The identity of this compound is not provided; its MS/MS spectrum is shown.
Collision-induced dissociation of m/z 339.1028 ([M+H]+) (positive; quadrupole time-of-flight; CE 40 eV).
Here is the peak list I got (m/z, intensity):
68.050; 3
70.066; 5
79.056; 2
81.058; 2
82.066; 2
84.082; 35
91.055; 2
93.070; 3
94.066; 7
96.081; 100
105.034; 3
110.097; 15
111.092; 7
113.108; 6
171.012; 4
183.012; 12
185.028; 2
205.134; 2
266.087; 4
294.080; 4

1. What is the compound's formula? C15H16ClFN4O2
2. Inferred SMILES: NC1CCCCN(Cc2nc(-c3cccc(Cl)c3F)no2)C1=O
